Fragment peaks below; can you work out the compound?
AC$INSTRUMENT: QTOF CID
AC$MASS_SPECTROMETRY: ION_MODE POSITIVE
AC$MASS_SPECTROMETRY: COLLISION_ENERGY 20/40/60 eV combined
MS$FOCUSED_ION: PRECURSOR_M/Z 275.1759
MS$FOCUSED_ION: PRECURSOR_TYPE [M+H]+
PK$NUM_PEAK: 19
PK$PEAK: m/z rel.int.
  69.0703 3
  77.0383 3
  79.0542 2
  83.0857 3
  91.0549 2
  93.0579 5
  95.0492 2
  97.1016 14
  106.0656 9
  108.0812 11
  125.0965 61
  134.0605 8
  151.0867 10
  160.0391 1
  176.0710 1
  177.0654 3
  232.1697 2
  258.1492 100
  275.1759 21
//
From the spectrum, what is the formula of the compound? C16H22N2O2. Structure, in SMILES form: Cc1ccc(C(N)=O)cc1NC(=O)C1C(C)(C)C1(C)C. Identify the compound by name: 4-methyl-3-(2,2,3,3-tetramethylcyclopropaneamido)benzamide.
